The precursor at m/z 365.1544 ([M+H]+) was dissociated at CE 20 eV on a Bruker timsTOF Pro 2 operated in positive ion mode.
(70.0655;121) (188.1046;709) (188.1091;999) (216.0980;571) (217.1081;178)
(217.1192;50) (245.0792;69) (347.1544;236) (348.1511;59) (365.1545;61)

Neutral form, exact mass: 364.1457
Which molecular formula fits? C18H24N2O4S
Which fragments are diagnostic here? 70.0655 = pyrrolinium (proline/pyrrolidine immonium)
Please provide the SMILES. CN(C(=O)C1CCCN1C(=O)Cc1ccccc1)C1CCS(=O)(=O)C1
What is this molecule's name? N-(1,1-dioxo-1lambda6-thiolan-3-yl)-N-methyl-1-(2-phenylacetyl)pyrrolidine-2-carboxamide
